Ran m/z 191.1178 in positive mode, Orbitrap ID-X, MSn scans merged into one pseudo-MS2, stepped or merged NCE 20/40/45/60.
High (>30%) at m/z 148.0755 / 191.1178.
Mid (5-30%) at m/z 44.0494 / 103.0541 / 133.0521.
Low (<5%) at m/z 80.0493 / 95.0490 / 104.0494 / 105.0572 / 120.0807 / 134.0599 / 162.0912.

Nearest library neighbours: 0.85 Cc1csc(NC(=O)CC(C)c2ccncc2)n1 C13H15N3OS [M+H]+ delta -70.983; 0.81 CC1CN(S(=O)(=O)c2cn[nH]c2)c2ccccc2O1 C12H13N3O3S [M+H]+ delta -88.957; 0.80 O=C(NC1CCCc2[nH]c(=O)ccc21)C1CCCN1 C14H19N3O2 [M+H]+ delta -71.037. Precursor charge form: [M+H]+. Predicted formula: C11H14N2O. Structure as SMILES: O=c1cccc2n1CC1CNCC2C1. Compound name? Cytisine. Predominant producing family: Fabaceae.
